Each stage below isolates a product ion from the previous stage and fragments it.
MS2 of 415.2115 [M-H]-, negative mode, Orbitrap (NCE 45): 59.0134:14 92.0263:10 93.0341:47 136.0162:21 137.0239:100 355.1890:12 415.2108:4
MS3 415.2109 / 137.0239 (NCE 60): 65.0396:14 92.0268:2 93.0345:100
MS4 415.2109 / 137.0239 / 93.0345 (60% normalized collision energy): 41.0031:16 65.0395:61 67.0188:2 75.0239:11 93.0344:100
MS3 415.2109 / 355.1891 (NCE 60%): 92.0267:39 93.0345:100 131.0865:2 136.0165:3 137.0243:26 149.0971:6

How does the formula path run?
C24H31O6-, minus C17H26O3 gives C7H5O3-, minus CO2 gives C6H5O-
C24H31O6-, minus C2H4O2 gives C22H27O4-
FORMULA: C24H32O6
NP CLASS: Terpenoids; Sesquiterpenoids; Daucane sesquiterpenoids
NAME: 8-Daucene-2,4,6-triol, O-(4-Hydroxybenzoyl), 2-Ac
SMILES: CC(=O)OC1CC(O)(C(C)C)C2C(OC(=O)c3ccc(O)cc3)CC(C)=CCC12C
